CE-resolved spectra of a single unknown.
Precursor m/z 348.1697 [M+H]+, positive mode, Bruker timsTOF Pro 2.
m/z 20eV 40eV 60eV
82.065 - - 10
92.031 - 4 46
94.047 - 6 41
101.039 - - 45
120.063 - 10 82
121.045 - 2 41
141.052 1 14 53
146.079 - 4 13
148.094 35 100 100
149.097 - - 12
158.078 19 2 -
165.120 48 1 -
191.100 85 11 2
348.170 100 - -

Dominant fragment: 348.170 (C16H22F4N3O+) at low energy, 148.094 (C7H12F2N+) at high energy.
{"fragments": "191.100 C8H13F2N2O+; 165.120 C7H15F2N2+; 158.078 C8H10F2N+; 148.094 C7H12F2N+; 146.079 C7H10F2N+; 141.052 C8H7F2+; 121.045 C8H6F+; 120.063 C5H8F2N+", "formula": "C16H21F4N3O", "smiles": "O=C(NCCc1c(F)cccc1F)NC1CCN(CC(F)F)CC1"}
